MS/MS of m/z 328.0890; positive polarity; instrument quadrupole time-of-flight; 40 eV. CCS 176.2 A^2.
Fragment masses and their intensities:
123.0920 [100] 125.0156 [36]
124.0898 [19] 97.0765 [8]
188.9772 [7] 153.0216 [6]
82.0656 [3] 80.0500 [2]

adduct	[M+H]+
formula	C14H18ClN3O2S
smiles	c1(C)ccc(S(=O)(=O)NC(C)c2cn(C)nc2C)cc1Cl
